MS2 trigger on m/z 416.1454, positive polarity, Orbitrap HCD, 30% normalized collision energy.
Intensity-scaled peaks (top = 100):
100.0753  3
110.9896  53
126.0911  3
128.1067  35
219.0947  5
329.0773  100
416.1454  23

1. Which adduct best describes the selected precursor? [M+H]+
2. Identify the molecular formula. C21H25N3O2S2
3. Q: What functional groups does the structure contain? amide, tertiary amine, benzene ring, morpholine, thiophene, thiazole
4. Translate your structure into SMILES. CCc1ccc2nc(N(CCCN3CCOCC3)C(=O)c3cccs3)sc2c1
